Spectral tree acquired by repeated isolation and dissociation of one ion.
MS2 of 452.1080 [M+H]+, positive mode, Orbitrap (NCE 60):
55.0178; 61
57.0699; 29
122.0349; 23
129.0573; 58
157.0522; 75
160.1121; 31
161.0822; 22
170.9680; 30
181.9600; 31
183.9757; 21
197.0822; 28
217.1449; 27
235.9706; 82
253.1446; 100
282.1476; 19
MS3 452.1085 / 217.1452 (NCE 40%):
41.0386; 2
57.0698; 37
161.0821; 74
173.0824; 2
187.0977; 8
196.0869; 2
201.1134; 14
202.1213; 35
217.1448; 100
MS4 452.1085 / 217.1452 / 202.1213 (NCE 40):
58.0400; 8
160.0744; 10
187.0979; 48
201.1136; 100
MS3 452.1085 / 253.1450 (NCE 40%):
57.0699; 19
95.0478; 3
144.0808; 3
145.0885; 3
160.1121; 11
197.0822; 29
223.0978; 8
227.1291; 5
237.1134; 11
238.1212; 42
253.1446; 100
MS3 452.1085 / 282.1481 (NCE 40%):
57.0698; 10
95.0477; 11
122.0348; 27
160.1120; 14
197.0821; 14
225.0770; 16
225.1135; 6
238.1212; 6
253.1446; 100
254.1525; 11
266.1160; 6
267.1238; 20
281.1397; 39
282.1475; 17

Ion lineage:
C22H23BrN5O+, minus C7H6BrNO gives C15H17N4+
C22H23BrN5O+, minus C6H5BrN gives C16H18N4O+
1. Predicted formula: C22H22BrN5O
2. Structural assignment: C(Nc1ccc(Br)cc1)c1cc(=O)n2[nH]c(-c3ccc(C(C)(C)C)cc3)nc2n1
3. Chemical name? 5-{[(4-BROMOPHENYL)AMINO]METHYL}-2-(4-TERT-BUTYLPHENYL)-4H,7H-[1,2,4]TRIAZOLO[1,5-A]PYRIMIDIN-7-ONE
